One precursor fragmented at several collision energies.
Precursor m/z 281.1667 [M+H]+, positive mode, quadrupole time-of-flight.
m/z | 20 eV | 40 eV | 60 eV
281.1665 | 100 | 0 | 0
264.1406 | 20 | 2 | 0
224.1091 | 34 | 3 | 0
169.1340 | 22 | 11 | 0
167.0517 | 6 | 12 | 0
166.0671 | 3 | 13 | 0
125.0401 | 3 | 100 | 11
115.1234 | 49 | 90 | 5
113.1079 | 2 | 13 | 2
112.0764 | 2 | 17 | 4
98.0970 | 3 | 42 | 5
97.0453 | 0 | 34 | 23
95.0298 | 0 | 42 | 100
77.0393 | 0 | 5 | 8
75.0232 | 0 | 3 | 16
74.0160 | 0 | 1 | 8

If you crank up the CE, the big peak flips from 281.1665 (C15H22FN2O2+) to 95.0298 (C6H4F+).
What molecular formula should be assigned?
C15H21FN2O2
Molecule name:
1-(3,5-dimethylpiperazin-1-yl)-3-(4-fluorophenoxy)propan-1-one
In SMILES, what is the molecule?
CC1CN(C(=O)CCOc2ccc(F)cc2)CC(C)N1
